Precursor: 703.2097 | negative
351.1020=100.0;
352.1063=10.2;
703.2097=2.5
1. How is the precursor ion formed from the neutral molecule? [2M-H]-
2. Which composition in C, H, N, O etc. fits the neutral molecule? C16H20N2O5S
3. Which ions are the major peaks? 351.1020 C16H19N2O5S-
4. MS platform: Bruker timsTOF Pro 2
5. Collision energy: 20 eV
6. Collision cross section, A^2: 244.8
